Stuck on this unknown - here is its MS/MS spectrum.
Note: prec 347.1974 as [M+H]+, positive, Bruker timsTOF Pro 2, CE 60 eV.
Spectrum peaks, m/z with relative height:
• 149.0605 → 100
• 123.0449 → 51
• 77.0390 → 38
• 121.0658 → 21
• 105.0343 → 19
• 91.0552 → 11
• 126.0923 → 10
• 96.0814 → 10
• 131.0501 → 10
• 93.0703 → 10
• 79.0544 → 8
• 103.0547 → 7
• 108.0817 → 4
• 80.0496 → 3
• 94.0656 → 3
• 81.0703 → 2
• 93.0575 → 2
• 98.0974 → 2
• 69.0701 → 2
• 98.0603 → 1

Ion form [M+H]+; neutral M computed as 347.1974 - 1.0073 = 346.1901.
Considering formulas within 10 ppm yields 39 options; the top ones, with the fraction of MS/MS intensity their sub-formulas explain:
C19H26N2O4 +2.5 ppm, 98%
C12H23FN8O3 +7.0 ppm, 96%
C14H24F2N6O2 -8.0 ppm, 96%
Record: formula C19H26N2O4; mass accuracy +2.5 ppm; RDBE 8; chosen by fragment support.
Fragment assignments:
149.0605 C9H9O2+, loss of C10H18N2O2
126.0923 C7H12NO+, loss of C12H15NO3
123.0449 C7H7O2+, loss of C12H20N2O2
121.0658 C8H9O+, loss of C11H18N2O3
105.0343 C7H5O+, loss of C12H22N2O3
91.0552 C7H7+, loss of C12H20N2O4; benzyl/tropylium
77.0390 C6H5+, loss of C13H22N2O4; phenyl
Here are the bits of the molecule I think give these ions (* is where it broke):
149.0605 *Cc1ccc2c(c1)OCCO2
126.0923 *CN1CC(O)C2(CC2)C1
The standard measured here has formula C19H26N2O4 and structure CCN(Cc1ccc2c(c1)OCCO2)C(=O)CN1CC(O)C2(CC2)C1.
